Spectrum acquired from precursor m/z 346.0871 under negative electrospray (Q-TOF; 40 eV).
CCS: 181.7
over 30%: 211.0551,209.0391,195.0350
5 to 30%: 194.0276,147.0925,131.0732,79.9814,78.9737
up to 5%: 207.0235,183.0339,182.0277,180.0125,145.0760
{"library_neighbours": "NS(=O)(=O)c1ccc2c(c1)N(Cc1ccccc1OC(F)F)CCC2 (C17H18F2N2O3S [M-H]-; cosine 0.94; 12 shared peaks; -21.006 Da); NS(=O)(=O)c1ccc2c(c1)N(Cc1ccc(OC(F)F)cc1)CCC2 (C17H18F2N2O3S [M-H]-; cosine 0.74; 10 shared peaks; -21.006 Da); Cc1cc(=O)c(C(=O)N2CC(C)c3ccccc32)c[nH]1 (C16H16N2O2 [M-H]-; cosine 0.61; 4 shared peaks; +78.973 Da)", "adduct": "[M-H]-", "formula": "C16H17N3O4S", "smiles": "NS(=O)(=O)c1ccc2c(c1)N(Cc1ccccc1[N+](=O)[O-])CCC2"}
